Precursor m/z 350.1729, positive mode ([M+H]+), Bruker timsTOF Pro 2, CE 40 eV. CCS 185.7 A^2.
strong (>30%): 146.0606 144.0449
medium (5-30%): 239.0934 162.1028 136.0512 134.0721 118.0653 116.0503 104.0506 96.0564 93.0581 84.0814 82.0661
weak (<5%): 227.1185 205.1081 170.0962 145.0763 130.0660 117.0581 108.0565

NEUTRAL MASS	349.1651
CANDIDATE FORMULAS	C18H19N7O (+1.5 ppm), C14H24FN3O6 (+2.0 ppm), C23H21F2N (+4.1 ppm); 50 CHNOPSFCl formulas within 10 ppm
FORMULA	C18H19N7O
FRAGMENTS	239.0934 C13H11N4O+, 162.1028 C9H12N3+, 136.0512 C6H6N3O+, 134.0721 C7H8N3+, 96.0564 C4H6N3+, 93.0581 C6H7N+, 84.0814 C5H10N+, 82.0661 C5H8N+
SMILES	O=C(c1cn(-c2ccccc2)nn1)N1CCC(Nc2cccnn2)CC1
NAME	N-[1-(1-phenyl-1H-1,2,3-triazole-4-carbonyl)piperidin-4-yl]pyridazin-3-amine
